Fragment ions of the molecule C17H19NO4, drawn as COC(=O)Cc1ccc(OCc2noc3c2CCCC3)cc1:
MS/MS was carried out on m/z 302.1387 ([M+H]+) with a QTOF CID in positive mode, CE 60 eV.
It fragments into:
77.039 100 C6H5+
79.055 60 C6H7+
80.051 25 C5H6N+
81.070 17 C6H9+
91.055 71 C7H7+
93.058 24 C6H7N+
94.065 17 C6H8N+
132.046 17 C8H6NO+
Collision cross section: 172.7
